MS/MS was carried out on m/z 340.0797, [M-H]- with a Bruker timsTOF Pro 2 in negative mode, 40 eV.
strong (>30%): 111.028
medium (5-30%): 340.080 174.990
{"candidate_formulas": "C14H19N3O3S2 (+0.6 ppm), C10H19ClF3NO6 (+4.9 ppm), C17H13ClFN5 (+7.7 ppm); 81 CHNOPSFCl formulas within 10 ppm", "formula": "C14H19N3O3S2", "groups": "sulfonamide; thiophene; pyrazole", "smiles": "Cc1cc(S(=O)(=O)Nc2cc(C3CCOCC3)[nH]n2)sc1C"}
